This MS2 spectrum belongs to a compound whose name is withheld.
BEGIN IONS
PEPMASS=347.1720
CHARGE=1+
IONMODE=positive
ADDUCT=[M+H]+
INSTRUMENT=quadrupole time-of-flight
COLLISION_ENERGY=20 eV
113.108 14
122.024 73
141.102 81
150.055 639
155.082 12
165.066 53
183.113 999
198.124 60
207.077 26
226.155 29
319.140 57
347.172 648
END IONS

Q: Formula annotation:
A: C17H22N4O4
Q: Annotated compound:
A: 4-(2-ethoxypyridine-3-carbonyl)-2-[5-(propan-2-yl)-1,3,4-oxadiazol-2-yl]morpholine
Q: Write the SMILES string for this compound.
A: CCOc1ncccc1C(=O)N1CCOC(c2nnc(C(C)C)o2)C1
